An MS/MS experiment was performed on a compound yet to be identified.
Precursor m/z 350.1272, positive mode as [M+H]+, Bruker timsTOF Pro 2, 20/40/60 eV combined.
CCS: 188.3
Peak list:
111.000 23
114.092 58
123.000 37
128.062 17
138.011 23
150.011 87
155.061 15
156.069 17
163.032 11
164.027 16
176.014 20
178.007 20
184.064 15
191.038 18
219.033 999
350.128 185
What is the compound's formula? C17H20ClN3O3. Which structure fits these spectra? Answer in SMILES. n1c(C)c(C(=O)N2CC(CO)CC2CO)cn1-c1ccc(Cl)cc1.
